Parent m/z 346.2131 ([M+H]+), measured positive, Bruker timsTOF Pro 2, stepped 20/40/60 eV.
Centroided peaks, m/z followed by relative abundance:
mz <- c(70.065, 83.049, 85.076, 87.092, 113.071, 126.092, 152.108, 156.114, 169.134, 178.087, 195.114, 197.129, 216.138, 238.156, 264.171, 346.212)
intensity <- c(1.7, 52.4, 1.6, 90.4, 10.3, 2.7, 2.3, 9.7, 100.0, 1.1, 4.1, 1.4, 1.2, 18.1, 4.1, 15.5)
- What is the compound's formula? C19H27N3O3
- SMILES: Cc1ccc(OCCNC(=O)N2CCN(C(=O)C3CC3C)CC2)cc1
